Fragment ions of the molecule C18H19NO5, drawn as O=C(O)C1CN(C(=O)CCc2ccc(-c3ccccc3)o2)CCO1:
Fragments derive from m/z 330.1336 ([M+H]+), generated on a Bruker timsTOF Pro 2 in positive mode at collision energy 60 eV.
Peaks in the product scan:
strong (>30%): 127.055 128.062 157.065
medium (5-30%): 77.039 86.061 105.034
weak (<5%): 79.018 91.055 115.055
